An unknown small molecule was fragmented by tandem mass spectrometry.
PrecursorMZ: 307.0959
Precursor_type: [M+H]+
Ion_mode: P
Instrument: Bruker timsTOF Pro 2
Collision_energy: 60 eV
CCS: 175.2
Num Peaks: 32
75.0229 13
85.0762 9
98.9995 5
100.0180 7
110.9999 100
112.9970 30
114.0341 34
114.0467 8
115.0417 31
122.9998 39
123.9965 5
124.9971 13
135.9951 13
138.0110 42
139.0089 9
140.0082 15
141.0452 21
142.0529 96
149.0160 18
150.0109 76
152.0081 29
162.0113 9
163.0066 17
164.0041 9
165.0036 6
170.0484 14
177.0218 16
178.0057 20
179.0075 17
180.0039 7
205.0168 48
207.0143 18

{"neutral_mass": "306.0884", "precursor_ion": "C14H16ClN4O2+", "fragments": "205.0168 C10H6ClN2O+; 142.0529 C9H6N2+; 110.9999 C6H4Cl+", "formula": "C14H15ClN4O2", "rdbe": "9", "groups": "amide, benzene ring, pyrazole, aryl chloride", "name": "N-(2-{[1-(4-chlorophenyl)-1H-pyrazol-4-yl]formamido}ethyl)acetamide", "smiles": "CC(=O)NCCNC(=O)c1cnn(-c2ccc(Cl)cc2)c1"}
